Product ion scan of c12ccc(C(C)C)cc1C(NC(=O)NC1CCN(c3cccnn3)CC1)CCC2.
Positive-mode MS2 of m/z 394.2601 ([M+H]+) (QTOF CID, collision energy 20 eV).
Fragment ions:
         m/e           RA
    173.1331           29
    179.1300            7
    205.1091           53
    222.1357          100
    394.2617           22
Collision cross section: 198.0
